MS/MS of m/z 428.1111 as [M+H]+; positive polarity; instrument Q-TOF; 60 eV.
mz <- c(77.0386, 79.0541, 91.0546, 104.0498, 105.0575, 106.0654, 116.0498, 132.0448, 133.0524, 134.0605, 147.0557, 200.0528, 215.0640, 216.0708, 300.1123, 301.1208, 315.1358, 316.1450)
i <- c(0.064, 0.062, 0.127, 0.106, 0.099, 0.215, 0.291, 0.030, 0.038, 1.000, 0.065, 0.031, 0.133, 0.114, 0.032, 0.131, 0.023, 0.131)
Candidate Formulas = C13H29Cl2FN3O3PS (+2.3 ppm), C21H21N3O3S2 (+3.3 ppm), C17H19ClFN5O5 (-4.8 ppm), C18H23ClFN5S2 (-6.8 ppm); 239 CHNOPSFCl formulas within 10 ppm
Formula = C21H21N3O3S2
Diagnostic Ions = 91.0546 = benzyl/tropylium; 77.0386 = phenyl
Name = N-[4-(2,3-dihydro-1H-inden-5-yl)-1,3-thiazol-2-yl]-2-(N-methylmethanesulfonamido)benzamide
Smiles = c12cc(-c3csc(NC(=O)c4ccccc4N(C)S(C)(=O)=O)n3)ccc1CCC2
